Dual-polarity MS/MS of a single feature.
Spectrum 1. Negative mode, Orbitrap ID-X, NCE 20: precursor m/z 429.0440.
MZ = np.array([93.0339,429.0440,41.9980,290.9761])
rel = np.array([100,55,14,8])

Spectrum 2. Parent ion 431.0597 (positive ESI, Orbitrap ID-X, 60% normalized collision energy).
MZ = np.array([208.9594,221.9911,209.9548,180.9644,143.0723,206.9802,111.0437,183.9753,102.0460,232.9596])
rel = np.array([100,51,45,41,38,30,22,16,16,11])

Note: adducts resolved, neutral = 430.0513 from 429.0440 as [M-H]-; 430.0524 from 431.0597 as [M+H]+.
Which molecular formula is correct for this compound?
C20H19BrN2O4
Assigned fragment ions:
from the [M+H]+ precursor, 221.9911 C10H9BrN+, 209.9548 C8H5BrNO+, 206.9802 C10H8Br+, 183.9753 C7H7BrN+, 111.0437 C6H7O2+
Structural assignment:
CC1=C(C(=O)OCCOc2ccccc2)C(c2ccc(Br)cc2)NC(=O)N1
